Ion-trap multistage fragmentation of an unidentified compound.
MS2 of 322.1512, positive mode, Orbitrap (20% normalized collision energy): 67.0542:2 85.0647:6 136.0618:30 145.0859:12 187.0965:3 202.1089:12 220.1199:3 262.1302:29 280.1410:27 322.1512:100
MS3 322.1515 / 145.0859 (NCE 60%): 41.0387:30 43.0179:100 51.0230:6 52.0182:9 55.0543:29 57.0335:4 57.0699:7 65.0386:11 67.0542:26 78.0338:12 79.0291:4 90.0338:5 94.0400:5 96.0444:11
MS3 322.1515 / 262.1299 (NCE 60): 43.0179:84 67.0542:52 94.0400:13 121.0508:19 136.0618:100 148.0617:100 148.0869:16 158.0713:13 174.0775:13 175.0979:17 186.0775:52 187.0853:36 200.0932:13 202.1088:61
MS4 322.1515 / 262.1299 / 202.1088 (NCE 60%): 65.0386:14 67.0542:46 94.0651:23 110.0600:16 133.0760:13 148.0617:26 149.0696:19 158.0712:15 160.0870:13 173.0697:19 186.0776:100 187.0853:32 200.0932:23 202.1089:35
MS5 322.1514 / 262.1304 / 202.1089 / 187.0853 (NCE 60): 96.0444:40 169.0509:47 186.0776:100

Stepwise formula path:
C14H20N5O4+, minus C7H7N5O gives C7H13O3+
C14H20N5O4+, minus C2H4O2 gives C12H16N5O2+, minus C2H4O2 gives C10H12N5+, minus CH3 gives C9H9N5+
1. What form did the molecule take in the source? [M+H]+
2. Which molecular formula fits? C14H19N5O4
3. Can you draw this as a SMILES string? CC(=O)OCC(CCn1cnc2cnc(N)nc21)COC(C)=O
4. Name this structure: famciclovir
